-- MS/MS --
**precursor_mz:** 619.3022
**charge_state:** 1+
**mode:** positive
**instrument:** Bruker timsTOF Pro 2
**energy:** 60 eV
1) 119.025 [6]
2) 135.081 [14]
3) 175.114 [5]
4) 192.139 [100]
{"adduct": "[2M+H]+", "neutral_mass": "309.1477", "formula": "C18H19N3O2", "smiles": "COc1ccc2c(c1)C(C)CN(C(=O)c1cc(C#N)c[nH]1)CC2", "name": "5-(8-methoxy-1-methyl-2,3,4,5-tetrahydro-1H-3-benzazepine-3-carbonyl)-1H-pyrrole-3-carbonitrile"}
